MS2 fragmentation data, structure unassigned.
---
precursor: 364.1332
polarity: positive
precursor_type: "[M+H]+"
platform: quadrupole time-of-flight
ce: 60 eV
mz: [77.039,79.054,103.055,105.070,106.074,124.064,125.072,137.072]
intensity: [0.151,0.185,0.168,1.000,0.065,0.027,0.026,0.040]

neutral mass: 363.1253
precursor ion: C17H22N3O4S+
fragments: 105.070 C8H9+, 103.055 C8H7+, 77.039 C6H5+
diagnostic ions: 77.039 = phenyl
formula: C17H21N3O4S
rdbe: 9
groups: amide; phenol; sulfonamide; benzene ring; pyridine
smiles: Cc1ccc(NC(=O)CN(C)S(=O)(=O)c2ccc(C)c(C)c2)c(O)n1
